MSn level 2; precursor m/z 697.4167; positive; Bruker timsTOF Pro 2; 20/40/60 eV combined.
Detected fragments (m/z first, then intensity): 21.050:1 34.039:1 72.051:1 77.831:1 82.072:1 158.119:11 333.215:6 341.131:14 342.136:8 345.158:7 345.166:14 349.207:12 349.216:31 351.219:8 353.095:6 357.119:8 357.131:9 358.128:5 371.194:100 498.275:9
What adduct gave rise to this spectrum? [2M+H]+
Give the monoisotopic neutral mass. 348.2049
Formula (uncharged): C19H28N2O4
Double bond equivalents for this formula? 7
Can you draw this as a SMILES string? CCOc1cccc(CCNC(=O)N2CC(C)OC3(CCOC3)C2)c1
